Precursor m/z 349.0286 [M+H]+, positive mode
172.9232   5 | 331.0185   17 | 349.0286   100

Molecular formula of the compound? C14H13BrN4O2. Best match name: 5-BROMO-N-[2-(PROPAN-2-YL)-[1,2,4]TRIAZOLO[1,5-A]PYRIDIN-8-YL]FURAN-2-CARBOXAMIDE. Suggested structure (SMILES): c1cc(C(=O)Nc2cccn3nc(C(C)C)nc23)oc1Br. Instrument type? Orbitrap ID-X. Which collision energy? 20% (normalized).
